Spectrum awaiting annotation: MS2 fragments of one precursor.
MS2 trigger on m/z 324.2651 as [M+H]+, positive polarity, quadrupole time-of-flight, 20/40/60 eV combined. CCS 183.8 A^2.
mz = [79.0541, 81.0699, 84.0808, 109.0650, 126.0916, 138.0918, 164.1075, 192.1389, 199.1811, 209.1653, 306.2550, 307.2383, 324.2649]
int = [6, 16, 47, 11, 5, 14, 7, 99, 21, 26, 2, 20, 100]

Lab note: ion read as [M+H]+, so M = 324.2651 - 1.0073 = 323.2578 Da.
Filtering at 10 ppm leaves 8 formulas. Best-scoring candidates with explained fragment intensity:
C18H33N3O2 +1.7 ppm, 100%
C13H34ClN7 +4.3 ppm, 44%
C11H30FN9O +6.5 ppm, 71%
C18H33N3O2 accounts for the largest share of fragment intensity and is selected (+1.7 ppm, RDBE 4).
Identify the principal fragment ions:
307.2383 C18H31N2O2+, loss of ammonia (H3N)
209.1653 C12H21N2O+, loss of C6H13NO
199.1811 C11H23N2O+, loss of C7H11NO
192.1389 C12H18NO+, loss of C6H16N2O
164.1075 C10H14NO+, loss of C8H20N2O
138.0918 C8H12NO+, loss of C10H22N2O
109.0650 C7H9O+, loss of C11H25N3O
84.0808 C5H10N+, loss of C13H24N2O2
81.0699 C6H9+, loss of C12H25N3O2
Structure: CC1CN(CC2CCCN2C(=O)C2CCCC(N)C2)CC(C)O1 (C18H33N3O2).
